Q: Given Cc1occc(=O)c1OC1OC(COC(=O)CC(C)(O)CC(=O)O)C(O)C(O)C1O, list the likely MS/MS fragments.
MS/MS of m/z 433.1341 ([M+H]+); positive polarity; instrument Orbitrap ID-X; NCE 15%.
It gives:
strong (>30%): 127.0387 [C6H7O3+]
medium (5-30%): 145.0494 [C6H9O4+]
weak (<5%): 163.0600 [C6H11O5+] 271.0813 [C12H15O7+] 433.1345 [C18H25O12+]
